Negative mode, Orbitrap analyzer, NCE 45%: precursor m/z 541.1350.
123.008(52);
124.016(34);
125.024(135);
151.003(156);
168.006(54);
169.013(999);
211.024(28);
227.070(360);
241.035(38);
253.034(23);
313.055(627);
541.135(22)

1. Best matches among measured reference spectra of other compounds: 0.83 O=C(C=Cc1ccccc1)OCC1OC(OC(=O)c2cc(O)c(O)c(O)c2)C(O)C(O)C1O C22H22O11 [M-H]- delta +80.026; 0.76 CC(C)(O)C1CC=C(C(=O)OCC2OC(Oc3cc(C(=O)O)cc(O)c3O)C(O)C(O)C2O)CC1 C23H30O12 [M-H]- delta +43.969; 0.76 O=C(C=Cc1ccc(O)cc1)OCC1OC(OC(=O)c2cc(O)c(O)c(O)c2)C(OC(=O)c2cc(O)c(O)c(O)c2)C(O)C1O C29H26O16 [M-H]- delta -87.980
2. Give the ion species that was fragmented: [M-H]-
3. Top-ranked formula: C27H26O12
4. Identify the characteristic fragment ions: 169.013 = gallate
5. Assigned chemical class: Stilbenes
6. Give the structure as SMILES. O=C(OCC1OC(Oc2ccc(C=Cc3cc(O)cc(O)c3)cc2)C(O)C(O)C1O)c1cc(O)c(O)c(O)c1
7. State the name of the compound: Resveratrol 4'-(6-galloylglucoside)
